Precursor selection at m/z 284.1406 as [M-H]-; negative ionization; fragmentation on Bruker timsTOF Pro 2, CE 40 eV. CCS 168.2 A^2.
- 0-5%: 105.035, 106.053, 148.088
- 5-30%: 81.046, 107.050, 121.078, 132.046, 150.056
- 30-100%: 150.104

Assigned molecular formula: C16H19N3O2
Q: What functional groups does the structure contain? amide, phenol, benzene ring, piperidine, pyrazole
Top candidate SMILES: Oc1cc(C)ccc1C(=O)N1CCCC(c2ccn[nH]2)C1
